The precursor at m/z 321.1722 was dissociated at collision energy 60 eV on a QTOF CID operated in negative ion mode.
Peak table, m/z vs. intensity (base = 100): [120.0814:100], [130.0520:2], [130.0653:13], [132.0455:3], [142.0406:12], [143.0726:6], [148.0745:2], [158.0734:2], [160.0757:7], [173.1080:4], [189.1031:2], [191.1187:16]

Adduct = [M-H]-
Formula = C19H22N4O
Smiles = CCc1ccccc1NC(=O)CN(C)Cc1ccc2cn[nH]c2c1
